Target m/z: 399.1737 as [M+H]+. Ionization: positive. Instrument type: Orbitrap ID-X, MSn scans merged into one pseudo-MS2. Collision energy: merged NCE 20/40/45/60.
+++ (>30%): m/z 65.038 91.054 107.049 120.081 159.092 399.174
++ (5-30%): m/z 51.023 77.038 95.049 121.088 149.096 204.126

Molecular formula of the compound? C22H26N2O3S
Annotation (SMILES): C1C(CNS(=O)(=O)c2ccc3c(c2)CCCC3)CC(=O)N1c1ccc(C)cc1
